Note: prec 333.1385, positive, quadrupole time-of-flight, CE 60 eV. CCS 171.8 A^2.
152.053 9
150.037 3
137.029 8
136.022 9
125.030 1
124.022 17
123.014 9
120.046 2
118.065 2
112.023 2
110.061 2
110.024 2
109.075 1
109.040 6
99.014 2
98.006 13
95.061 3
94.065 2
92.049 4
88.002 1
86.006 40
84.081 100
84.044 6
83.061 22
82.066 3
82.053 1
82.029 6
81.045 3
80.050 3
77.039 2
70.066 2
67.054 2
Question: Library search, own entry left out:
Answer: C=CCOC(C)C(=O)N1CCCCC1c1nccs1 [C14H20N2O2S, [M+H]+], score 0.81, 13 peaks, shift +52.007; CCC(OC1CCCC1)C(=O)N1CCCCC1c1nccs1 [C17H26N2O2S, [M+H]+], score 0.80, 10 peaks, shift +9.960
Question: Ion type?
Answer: [M+H]+
Question: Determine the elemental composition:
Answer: C16H20N4O2S
Question: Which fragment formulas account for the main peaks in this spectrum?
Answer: 152.053 C8H10NS+; 136.022 C7H6NS+; 124.022 C6H6NS+; 123.014 C6H5NS+; 98.006 C4H4NS+; 86.006 C3H4NS+; 84.081 C5H10N+; 83.061 C4H7N2+
Question: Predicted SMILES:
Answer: O=C(CCc1nc(C2CC2)no1)N1CCCCC1c1nccs1
